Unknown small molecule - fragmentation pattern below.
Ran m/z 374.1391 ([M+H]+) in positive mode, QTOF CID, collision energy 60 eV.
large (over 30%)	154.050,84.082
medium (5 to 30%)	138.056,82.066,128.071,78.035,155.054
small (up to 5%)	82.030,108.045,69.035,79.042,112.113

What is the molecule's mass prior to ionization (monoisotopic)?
373.1308
Peak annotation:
138.056 C7H8NO2+, 128.071 C6H10NO2+, 108.045 C6H6NO+, 84.082 C5H10N+, 82.066 C5H8N+, 82.030 C4H4NO+, 78.035 C5H4N+, 69.035 C4H5O+
Suggest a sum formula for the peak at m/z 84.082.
C5H10N+
To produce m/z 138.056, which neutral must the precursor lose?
C8H16N2O4S
So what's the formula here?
C15H23N3O6S
Q: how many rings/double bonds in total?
6
Top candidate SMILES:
CCOC(=O)N1CCC(NS(=O)(=O)c2cc(C(=O)OC)n(C)c2)CC1
Name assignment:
ethyl 4-[5-(methoxycarbonyl)-1-methyl-1H-pyrrole-3-sulfonamido]piperidine-1-carboxylate
